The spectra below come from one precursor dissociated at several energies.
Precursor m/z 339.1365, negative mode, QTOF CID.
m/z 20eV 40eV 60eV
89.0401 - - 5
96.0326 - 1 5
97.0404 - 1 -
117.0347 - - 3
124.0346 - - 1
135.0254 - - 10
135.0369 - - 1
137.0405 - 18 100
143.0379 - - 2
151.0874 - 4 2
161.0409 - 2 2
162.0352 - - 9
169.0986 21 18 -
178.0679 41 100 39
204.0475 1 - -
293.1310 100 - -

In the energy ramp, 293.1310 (C15H18FN2O3-) starts as the base peak and 137.0405 (C8H6FO-) ends as it.
- Selected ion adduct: [M+HCOO]-
- Formula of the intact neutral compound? C15H19FN2O3
- Identify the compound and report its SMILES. CCC(CO)NC(=O)NC(C)c1cc2cccc(F)c2o1
- State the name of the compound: 1-[1-(7-fluoro-1-benzofuran-2-yl)ethyl]-3-[(2R)-1-hydroxybutan-2-yl]urea
